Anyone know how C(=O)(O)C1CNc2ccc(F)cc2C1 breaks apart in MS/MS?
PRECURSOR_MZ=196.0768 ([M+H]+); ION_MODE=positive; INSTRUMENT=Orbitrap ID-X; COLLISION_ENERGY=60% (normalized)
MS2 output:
86.0033:3 95.0490:3 103.0540:31[C8H7+] 108.0369:2[C7H5F+] 109.0447:5[C7H6F+] 113.0396:3 122.0400:2[C7H5FN+] 123.0604:11[C8H8F+] 124.0556:3[C7H7FN+] 130.0651:30[C9H8N+] 133.0448:11[C9H6F+] 135.0479:100[C8H6FN+] 148.0558:13[C9H7FN+] 149.0632:5[C9H8FN+] 150.0714:38[C9H9FN+]
